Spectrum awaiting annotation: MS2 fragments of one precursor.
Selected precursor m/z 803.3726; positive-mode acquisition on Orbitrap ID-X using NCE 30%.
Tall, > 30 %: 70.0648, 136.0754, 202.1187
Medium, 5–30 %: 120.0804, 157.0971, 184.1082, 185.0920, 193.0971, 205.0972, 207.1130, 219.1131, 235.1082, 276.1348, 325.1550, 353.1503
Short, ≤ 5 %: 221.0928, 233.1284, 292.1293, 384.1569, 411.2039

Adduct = [M+H]+
Formula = C40H50N8O10
Smiles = CC(NC(=O)C(N)Cc1ccc(O)cc1)C(=O)NC(Cc1ccccc1)C(=O)NCC(=O)NC(Cc1ccc(O)cc1)C(=O)N1CCCC1C(=O)NC(CO)C(N)=O
Name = Dermorphin
Reported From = Agalychnis callidryas
